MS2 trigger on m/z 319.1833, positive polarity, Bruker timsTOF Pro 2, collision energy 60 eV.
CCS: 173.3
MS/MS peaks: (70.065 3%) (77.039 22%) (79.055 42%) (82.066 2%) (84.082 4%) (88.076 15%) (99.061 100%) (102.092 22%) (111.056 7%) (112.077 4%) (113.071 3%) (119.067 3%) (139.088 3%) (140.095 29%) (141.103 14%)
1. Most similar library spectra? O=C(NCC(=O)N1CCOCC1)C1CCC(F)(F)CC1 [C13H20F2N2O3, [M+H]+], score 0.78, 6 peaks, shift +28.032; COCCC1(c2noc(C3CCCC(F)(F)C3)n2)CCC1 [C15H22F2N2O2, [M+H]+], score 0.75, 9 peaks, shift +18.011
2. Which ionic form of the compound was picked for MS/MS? [M+H]+
3. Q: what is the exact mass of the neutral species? 318.1755
4. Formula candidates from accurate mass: C17H28ClFO2 (-0.5 ppm), C10H22N8O4 (-1.2 ppm), C15H24F2N2O3 (+1.6 ppm); 27 CHNOPSFCl formulas within 10 ppm
5. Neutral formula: C15H24F2N2O3
6. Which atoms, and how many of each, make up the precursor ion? C15H25F2N2O3+
7. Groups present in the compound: amide; lactam; methoxy
8. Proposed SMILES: O=C1CN(C(=O)C2CCC(F)(F)CC2)CCCN1CCOC
